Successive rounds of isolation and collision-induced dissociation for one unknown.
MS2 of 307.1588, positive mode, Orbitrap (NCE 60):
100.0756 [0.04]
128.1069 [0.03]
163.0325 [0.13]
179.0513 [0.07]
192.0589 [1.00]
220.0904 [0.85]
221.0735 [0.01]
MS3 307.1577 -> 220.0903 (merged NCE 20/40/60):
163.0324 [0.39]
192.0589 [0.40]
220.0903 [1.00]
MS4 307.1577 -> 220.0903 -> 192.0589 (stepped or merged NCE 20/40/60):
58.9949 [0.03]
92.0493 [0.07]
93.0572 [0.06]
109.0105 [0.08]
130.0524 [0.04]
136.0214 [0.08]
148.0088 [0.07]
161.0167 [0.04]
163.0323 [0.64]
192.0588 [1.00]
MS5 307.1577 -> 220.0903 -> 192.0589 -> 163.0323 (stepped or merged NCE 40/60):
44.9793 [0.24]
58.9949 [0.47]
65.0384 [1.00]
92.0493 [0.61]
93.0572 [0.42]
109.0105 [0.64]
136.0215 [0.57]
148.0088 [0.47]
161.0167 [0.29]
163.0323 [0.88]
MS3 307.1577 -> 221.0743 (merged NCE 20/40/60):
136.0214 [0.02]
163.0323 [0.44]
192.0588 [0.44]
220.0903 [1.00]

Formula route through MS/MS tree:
C15H23N4OS+ -(C4H9NO)-> C11H14N3S+ -(C2H4)-> C9H10N3S+ -(CH3N)-> C8H7N2S+
{"adduct": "[M+H]+", "formula": "C15H22N4OS", "smiles": "Cc1sc2ncnc(NCCCN3CCOCC3)c2c1C"}
